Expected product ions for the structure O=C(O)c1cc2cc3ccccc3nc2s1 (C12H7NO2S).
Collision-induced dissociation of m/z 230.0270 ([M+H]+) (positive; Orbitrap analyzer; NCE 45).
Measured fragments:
{115.054, 6}, {142.065, 6}, {184.022, 3}, {185.030, 3}, {186.037, 100}, {202.032, 5}, {212.017, 2}, {230.027, 32}
